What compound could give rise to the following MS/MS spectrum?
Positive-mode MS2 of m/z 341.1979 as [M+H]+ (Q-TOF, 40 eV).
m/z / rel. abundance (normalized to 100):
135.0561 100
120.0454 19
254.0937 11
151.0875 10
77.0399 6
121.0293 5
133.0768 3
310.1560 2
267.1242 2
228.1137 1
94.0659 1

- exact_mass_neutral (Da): 340.1899
- Ion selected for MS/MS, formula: C19H25N4O2+
- Annotate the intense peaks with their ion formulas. 254.0937 C14H12N3O2+, 151.0875 C8H11N2O+, 135.0561 C7H7N2O+, 120.0454 C7H6NO+, 77.0399 C6H5+
- The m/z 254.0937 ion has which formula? C14H12N3O2+
- To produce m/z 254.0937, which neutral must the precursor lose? C5H13N
- Can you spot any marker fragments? 77.0399 = phenyl
- Which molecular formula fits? C19H24N4O2
- What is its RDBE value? 10
- Predicted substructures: amide; benzene ring; pyrazole
- Candidate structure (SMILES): CNC(=O)c1ccc(NC(=O)c2cc(C3CC3)n(C(C)(C)C)n2)cc1
